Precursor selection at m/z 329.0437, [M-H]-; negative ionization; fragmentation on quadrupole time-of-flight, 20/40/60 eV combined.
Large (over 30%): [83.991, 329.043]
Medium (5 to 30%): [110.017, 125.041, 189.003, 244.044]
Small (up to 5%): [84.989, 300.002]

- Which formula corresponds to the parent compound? C13H15FN2O3S2
- Give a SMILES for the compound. CCC(NS(=O)(=O)c1ccc(F)c(OC)c1)c1nccs1
